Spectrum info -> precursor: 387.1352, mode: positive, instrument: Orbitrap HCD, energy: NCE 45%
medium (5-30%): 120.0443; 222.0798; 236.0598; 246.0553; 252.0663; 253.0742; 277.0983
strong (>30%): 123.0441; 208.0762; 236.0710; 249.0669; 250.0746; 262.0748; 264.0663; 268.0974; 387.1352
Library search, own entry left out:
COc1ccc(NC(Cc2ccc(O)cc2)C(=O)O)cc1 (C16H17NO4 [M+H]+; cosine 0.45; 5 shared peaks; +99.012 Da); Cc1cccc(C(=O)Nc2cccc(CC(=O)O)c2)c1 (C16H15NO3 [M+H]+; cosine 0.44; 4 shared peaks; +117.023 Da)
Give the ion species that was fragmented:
[M+H]+
Formula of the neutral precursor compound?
C23H18N2O4
What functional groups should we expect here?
phenol; methoxy; benzene ring; pyrimidine
Output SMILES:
COc1ccccc1-n1c(C=Cc2ccc(O)c(O)c2)nc2ccccc2c1=O
